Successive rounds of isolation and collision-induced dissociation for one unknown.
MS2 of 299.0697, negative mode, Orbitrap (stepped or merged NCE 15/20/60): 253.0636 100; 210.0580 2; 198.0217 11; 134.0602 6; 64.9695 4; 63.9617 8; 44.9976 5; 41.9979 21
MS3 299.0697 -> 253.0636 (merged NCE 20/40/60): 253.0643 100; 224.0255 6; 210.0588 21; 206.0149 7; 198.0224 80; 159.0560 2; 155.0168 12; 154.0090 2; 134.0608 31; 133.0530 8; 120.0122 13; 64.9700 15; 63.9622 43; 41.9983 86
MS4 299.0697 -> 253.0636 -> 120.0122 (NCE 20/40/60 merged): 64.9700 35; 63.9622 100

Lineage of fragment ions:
C12H15N2O5S- -(CH2O2)-> C11H13N2O3S- -(C8H7NO)-> C3H6NO2S-
{"adduct": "[M+HCOO]-", "formula": "C11H14N2O3S", "smiles": "Cc1ccc(S(=O)(=O)NC2CC2)cc1C(N)=O"}
